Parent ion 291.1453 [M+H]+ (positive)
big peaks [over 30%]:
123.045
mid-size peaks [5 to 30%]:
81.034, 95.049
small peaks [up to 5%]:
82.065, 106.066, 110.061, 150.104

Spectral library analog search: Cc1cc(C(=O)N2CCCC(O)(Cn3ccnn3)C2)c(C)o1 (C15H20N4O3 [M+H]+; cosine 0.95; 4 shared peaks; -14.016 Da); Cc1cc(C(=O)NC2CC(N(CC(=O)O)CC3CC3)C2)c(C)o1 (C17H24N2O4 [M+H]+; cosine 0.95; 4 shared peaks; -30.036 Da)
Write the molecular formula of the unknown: C14H18N4O3
Can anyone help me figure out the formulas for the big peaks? 123.045 C7H7O2+; 95.049 C6H7O+; 82.065 C5H8N+; 81.034 C5H5O+
Neutral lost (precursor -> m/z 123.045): C7H12N4O
Structure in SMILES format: Cc1cc(C(=O)N2CCC(O)(Cn3ccnn3)C2)c(C)o1
Which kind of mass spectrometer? Bruker timsTOF Pro 2
Collision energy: 60 eV
Collision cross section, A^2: 164.4
